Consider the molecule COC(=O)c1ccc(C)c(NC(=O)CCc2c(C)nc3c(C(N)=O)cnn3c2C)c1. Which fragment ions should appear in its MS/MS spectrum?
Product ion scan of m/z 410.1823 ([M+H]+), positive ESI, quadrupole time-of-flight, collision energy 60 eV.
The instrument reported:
dominant, above 30% of base peak: [186.0668 [C10H8N3O+]]
intermediate, 5-30%: [94.0657	158.0721 [C9H8N3+]	160.0638	173.0588 [C11H9O2+]	188.0457	200.0821 [C11H10N3O+]	228.0771 [C12H10N3O2+]]
